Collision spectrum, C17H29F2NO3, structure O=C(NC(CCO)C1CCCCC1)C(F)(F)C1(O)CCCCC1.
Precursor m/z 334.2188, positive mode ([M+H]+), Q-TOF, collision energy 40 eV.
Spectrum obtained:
mz = [67.0549, 77.0392, 79.0550, 81.0707, 91.0550, 93.0708, 95.0862, 108.0814, 113.0768, 123.1174, 136.0761, 139.0558, 156.0824, 168.0825, 176.0885, 250.1610]
height = [8, 3, 9, 67, 3, 4, 24, 3, 4, 13, 6, 34, 100, 3, 8, 4]
ion = ["C5H7+", "", "", "C6H9+", "", "", "C7H11+", "", "C7H10F+", "C9H15+", "C8H10NO+", "C8H8FO+", "C8H11FNO+", "C9H11FNO+", "C8H12F2NO+", "C12H22F2NO2+"]
Ion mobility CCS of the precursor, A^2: 178.1
